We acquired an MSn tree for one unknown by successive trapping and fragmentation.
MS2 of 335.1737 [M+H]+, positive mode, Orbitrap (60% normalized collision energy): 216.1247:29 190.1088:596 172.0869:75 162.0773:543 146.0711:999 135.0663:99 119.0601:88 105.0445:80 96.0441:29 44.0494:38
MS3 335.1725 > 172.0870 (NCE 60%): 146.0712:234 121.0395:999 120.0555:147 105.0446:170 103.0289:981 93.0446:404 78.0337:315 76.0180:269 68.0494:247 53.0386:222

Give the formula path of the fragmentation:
C17H19N8+ -(C7H9N5)-> C10H10N3+
{"formula": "C17H18N8", "smiles": "c1(N2CCN(c3ncnc4c3ncn4CC)CC2)ncccc1C#N"}
